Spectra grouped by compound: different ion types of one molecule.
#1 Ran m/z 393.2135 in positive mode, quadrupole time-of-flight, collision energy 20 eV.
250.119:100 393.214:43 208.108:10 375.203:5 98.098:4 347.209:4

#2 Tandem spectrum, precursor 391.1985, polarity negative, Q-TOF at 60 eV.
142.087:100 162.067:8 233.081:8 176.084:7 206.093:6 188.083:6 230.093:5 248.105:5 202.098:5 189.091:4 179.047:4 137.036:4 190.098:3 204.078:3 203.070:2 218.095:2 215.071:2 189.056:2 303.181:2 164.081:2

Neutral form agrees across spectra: 392.2062 from 393.2135 as [M+H]+; 392.2058 from 391.1985 as [M-H]-.
1. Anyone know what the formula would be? C19H28N4O5
2. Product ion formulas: from the [M+H]+ precursor, 375.203 C19H27N4O4+; 347.209 C18H27N4O3+; 250.119 C12H16N3O3+; 208.108 C10H14N3O2+; 98.098 C6H12N+
3. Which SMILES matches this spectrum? Cc1nc(N2CCOCC2)[nH]c(=O)c1CCC(=O)NC1(C(=O)O)CCCCC1
